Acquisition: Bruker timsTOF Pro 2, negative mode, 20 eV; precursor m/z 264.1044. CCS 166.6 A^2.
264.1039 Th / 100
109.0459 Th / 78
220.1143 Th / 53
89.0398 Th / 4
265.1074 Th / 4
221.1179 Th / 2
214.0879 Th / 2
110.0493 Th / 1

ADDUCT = [M-H]-
CANDIDATE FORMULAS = C14H16FNO3 (+1.0 ppm), C10H15N7S (+2.7 ppm), C7H13F2N7O2 (+6.8 ppm); 16 CHNOPSFCl formulas within 10 ppm
FORMULA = C14H16FNO3
SMILES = Cc1ccc(C(=O)N2CCC(C)(C(=O)O)C2)c(F)c1
NAME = 1-(2-fluoro-4-methylbenzoyl)-3-methylpyrrolidine-3-carboxylic acid
